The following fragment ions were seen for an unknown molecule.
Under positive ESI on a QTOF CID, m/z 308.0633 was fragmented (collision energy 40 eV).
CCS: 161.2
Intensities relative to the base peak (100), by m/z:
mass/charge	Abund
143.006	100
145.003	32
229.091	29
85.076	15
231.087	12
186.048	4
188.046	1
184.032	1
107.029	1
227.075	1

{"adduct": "[M+H]+", "formula": "C11H15ClFN3O2S", "groups": "tertiary amine, sulfonamide, benzene ring, piperazine, aryl fluoride, aryl chloride", "smiles": "NS(=O)(=O)N1CCN(Cc2c(F)cccc2Cl)CC1", "name": "4-[(2-chloro-6-fluorophenyl)methyl]piperazine-1-sulfonamide"}
